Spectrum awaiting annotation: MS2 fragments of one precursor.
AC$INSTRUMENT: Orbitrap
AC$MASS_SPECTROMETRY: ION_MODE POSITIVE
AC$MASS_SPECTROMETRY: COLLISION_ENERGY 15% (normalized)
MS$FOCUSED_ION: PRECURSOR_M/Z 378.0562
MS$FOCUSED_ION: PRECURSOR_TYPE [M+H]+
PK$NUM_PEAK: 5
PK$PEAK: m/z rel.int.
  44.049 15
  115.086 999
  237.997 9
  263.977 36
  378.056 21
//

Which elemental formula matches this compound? C15H16BrN5O2
Can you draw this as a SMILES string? CN1CCC(NC(=O)Nc2cnn(-c3ccccc3Br)c2)C1=O
